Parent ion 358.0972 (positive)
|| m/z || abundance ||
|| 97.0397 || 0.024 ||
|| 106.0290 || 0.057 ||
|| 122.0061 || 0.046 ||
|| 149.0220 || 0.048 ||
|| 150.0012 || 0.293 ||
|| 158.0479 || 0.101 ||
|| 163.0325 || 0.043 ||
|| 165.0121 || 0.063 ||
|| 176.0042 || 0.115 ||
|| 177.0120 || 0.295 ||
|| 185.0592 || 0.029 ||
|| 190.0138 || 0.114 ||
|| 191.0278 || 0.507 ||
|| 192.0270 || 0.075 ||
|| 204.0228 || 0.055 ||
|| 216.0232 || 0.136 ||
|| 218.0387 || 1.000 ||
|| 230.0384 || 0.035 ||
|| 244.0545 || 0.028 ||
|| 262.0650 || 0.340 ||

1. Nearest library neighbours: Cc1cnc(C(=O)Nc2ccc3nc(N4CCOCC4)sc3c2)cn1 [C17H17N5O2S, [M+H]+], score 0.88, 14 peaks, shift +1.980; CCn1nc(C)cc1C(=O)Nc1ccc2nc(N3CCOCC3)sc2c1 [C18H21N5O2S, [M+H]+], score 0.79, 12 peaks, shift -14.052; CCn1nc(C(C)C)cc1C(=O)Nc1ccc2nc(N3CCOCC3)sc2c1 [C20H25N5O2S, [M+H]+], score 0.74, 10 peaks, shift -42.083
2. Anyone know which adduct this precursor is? [M+H]+
3. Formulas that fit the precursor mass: C16H15N5O3S (+1.0 ppm), C14H20N3O4PS (-3.6 ppm), C12H17ClN7O2P (+8.2 ppm); 101 CHNOPSFCl formulas within 10 ppm
4. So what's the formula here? C16H15N5O3S
5. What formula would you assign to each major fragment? 262.0650 C12H12N3O2S+, 218.0387 C10H8N3OS+, 191.0278 C9H7N2OS+
6. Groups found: amide; benzene ring; morpholine; thiazole
7. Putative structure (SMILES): O=C(Nc1ccc2nc(N3CCOCC3)sc2c1)c1ccc(=O)[nH]n1
8. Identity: N-[2-(morpholin-4-yl)-1,3-benzothiazol-6-yl]-6-oxo-1,6-dihydropyridazine-3-carboxamide
9. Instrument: Bruker timsTOF Pro 2
10. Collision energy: 60 eV
11. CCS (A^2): 190.3
